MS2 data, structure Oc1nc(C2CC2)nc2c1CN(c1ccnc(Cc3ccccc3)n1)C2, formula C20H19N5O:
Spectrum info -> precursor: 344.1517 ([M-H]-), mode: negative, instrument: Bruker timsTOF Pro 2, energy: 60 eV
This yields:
intense, 30-100%: m/z 116.0504; 174.0673; 184.0882
moderate, 5-30%: m/z 92.0255; 149.0719; 207.0934; 208.0881; 234.1036
